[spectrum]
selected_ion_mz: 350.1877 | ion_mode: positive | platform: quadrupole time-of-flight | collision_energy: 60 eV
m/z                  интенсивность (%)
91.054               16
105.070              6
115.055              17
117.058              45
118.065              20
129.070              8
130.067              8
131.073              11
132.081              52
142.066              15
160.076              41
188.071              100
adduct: [M+H]+
precursor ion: C21H24N3O2+
diagnostic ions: 91.054 = benzyl/tropylium
formula: C21H23N3O2
smiles: C1CC(=O)N(C)c2ccc(C(=O)NCC3NCCc4ccccc43)cc21
